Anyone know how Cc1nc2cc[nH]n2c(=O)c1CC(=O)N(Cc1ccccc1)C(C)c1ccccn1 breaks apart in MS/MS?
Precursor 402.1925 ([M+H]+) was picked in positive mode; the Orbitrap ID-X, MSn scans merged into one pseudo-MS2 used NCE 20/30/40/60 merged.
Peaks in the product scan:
65.038:20 79.054:14[C6H7+] 91.054:100[C7H7+] 95.049:13 96.044:15 106.065:60[C7H8N+] 134.060:13[C8H8NO+] 162.066:75[C8H8N3O+] 190.061:27[C9H8N3O2+] 213.139:82[C14H17N2+] 252.113:17 402.193:15[C23H24N5O2+]
